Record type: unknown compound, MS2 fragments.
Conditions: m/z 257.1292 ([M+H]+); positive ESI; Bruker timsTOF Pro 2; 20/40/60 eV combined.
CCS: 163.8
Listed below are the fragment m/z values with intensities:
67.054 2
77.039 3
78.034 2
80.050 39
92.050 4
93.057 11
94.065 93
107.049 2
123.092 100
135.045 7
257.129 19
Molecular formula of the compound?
C15H16N2O2
Q: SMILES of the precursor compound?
Cc1ccc(O)c(C(=O)N(C)Cc2cccnc2)c1
